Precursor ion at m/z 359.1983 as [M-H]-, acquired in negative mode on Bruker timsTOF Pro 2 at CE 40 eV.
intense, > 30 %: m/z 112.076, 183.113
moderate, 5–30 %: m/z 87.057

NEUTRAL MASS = 360.2049
PRECURSOR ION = C20H27N2O4-
FORMULA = C20H28N2O4
SMILES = COC(=O)CC(NC(=O)C(C)NC(=O)C1CCCC1)c1ccc(C)cc1
